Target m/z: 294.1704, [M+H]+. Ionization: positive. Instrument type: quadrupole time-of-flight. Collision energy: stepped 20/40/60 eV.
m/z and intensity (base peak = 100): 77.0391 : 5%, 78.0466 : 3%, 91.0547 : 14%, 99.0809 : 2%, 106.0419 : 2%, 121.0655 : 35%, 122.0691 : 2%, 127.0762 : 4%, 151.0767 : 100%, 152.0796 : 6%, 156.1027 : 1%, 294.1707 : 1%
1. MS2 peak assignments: 151.0767 C9H11O2+, 127.0762 C7H11O2+, 121.0655 C8H9O+, 91.0547 C7H7+, 78.0466 C6H6+, 77.0391 C6H5+
2. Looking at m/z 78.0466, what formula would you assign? C6H6+
3. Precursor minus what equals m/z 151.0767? C7H13NO2
4. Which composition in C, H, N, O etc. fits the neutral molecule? C16H23NO4
5. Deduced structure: COc1ccc(CNC(=O)C2CCCOC2C)c(OC)c1
6. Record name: N-[(2,4-dimethoxyphenyl)methyl]-2-methyloxane-3-carboxamide
